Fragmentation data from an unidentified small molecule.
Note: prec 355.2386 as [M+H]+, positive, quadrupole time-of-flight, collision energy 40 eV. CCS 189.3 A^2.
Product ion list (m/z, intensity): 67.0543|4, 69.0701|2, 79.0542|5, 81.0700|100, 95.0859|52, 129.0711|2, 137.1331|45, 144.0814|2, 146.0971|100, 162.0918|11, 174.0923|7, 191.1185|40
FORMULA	C22H30N2O2
SMILES	NC(=O)C1(c2ccccc2)CCN(C(=O)C2CCCC3CCCCC32)C1
